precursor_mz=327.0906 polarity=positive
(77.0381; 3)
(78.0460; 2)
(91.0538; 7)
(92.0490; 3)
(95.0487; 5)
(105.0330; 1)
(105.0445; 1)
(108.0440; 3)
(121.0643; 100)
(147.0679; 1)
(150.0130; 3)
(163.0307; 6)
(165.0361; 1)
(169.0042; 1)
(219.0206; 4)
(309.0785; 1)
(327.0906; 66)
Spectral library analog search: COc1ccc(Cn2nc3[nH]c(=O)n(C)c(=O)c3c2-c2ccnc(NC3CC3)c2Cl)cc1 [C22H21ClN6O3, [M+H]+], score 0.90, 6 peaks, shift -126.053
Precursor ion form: [M+H]+
Which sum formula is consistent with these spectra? C16H14N4O2S
Does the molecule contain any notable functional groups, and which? methoxy, benzene ring, furan
Output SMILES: o1ccc(-c2nnc3sc(Cc4ccc(OC)cc4)nn23)c1C
Which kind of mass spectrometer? Orbitrap ID-X
Energy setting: NCE 20/45/60 merged
